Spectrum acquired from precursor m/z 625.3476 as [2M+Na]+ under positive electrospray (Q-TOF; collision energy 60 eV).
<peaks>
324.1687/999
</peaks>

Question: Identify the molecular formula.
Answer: C17H23N3O2
